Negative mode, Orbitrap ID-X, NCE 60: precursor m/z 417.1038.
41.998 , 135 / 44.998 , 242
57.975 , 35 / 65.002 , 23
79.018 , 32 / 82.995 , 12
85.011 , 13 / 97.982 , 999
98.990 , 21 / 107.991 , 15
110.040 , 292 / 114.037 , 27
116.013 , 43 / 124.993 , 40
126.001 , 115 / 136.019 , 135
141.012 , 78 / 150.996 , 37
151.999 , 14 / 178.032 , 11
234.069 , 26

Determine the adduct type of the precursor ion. [M+HCOO]-
What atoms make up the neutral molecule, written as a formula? C18H17FN4O2S
Telltale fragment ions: 41.998 = cyanate
In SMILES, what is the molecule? c1ccc(-c2nnc(C3CCN(C(=O)Nc4ccc(F)cc4)CC3)s2)o1
